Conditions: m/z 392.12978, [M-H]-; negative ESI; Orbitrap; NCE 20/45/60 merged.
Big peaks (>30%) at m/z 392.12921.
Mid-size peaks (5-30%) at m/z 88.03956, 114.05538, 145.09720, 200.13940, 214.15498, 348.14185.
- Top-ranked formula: C14H23N3O10
- Precursor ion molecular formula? C14H22N3O10-
- Predicted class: Organic acids and derivatives > Carboxylic acids and derivatives > Pentacarboxylic acids and derivatives
- Any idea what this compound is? Pentetic acid
- What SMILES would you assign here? O=C(O)CN(CCN(CC(=O)O)CC(=O)O)CCN(CC(=O)O)CC(=O)O
